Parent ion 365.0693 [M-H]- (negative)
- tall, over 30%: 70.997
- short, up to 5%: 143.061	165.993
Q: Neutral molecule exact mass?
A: 366.0762
Q: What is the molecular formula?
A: C16H13F3N4OS
Q: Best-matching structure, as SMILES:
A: Cc1nc(C(F)(F)F)sc1C(=O)NCc1ccc(-c2ccn[nH]2)cc1
Q: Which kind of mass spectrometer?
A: Bruker timsTOF Pro 2
Q: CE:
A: 60 eV
Q: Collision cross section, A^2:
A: 186.9
